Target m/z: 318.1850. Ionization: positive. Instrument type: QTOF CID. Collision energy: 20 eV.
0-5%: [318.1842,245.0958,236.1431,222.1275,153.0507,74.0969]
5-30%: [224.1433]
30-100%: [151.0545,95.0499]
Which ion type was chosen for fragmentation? [M+H]+. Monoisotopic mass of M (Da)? 317.1773. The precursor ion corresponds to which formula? C14H28N3O3S+. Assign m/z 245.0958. C10H17N2O3S+. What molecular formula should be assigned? C14H27N3O3S. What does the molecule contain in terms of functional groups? tertiary amine; sulfonamide; furan. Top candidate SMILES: CCN(CC)S(=O)(=O)N(CCN(C)C)Cc1ccc(C)o1.
